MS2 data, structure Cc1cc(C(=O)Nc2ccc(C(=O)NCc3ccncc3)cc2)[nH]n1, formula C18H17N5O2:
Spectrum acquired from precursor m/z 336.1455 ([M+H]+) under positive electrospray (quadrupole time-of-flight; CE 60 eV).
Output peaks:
- major (over 30%): 109.0399 [C5H5N2O+]	120.0449 [C7H6NO+]
- moderate (5 to 30%): 92.0498 [C6H6N+]	121.0289
- minor (up to 5%): 80.0499 [C5H6N+]	107.0608 [C6H7N2+]	146.0244 [C8H4NO2+]
Ion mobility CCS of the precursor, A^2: 195.3
